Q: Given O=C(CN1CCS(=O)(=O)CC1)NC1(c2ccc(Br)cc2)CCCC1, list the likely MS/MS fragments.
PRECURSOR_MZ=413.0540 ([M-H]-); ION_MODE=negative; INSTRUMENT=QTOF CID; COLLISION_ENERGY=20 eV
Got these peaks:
295.045; 90 [C13H16BrN2O-]
307.044; 9 [C14H16BrN2O-]
321.061; 50 [C15H18BrN2O-]
349.093; 40 [C17H22BrN2O-]
413.053; 100 [C17H22BrN2O3S-]
CCS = 187.8
